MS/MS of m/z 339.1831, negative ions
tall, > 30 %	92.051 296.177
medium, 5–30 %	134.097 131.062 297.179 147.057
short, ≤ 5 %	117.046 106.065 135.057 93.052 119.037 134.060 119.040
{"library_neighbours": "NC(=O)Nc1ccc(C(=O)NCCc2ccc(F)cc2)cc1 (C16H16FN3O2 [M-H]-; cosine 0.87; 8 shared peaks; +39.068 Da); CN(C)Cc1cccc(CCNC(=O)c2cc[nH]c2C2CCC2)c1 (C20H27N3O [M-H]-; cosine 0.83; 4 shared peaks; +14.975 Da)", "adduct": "[M-H]-", "candidate_formulas": "C11H26ClFN8O (+0.5 ppm), C19H24N4O2 (+1.3 ppm), C9H25FN10OS (-4.1 ppm); 38 CHNOPSFCl formulas within 10 ppm", "formula": "C19H24N4O2", "fragments": "296.177 C18H22N3O-; 134.097 C9H12N-; 92.051 C6H6N-", "smiles": "CCN(CCNC(=O)c1ccc(NC(N)=O)cc1)c1cccc(C)c1", "instrument": "Bruker timsTOF Pro 2", "collision_energy": "40 eV", "ccs": "196.8"}
